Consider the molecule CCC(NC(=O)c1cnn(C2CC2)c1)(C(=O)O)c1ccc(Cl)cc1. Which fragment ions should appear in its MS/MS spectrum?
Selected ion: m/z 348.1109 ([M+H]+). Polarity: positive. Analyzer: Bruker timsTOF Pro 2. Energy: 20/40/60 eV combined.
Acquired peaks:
peaks <- data.frame(mz = c(95.024, 125.016, 135.056, 141.011, 152.083, 168.058),
  intensity = c(8.6, 2.9, 100.0, 6.4, 10.7, 12.3),
  ion = c("C4H3N2O+", "C7H6Cl+", "C7H7N2O+", "C7H6ClO+", "C7H10N3O+", "C9H11ClN+"))
Collision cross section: 183.2
